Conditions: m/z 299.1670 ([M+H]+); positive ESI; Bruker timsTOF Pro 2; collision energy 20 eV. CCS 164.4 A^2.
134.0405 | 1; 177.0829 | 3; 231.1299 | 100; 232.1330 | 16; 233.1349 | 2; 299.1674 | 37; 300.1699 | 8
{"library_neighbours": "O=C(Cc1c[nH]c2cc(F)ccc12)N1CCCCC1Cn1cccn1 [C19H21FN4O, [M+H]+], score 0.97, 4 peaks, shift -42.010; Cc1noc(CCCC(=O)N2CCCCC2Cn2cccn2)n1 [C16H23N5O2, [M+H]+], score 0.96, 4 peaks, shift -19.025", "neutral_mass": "298.1594", "candidate_formulas": "C17H19FN4 (+1.2 ppm), C13H27FO4S (-5.7 ppm), C16H23FO4 (+5.7 ppm), C13H28Cl2N2O (+6.2 ppm); 24 CHNOPSFCl formulas within 10 ppm", "formula": "C17H19FN4", "smiles": "N#Cc1cc(F)ccc1CN1CCCCC1Cn1cccn1"}
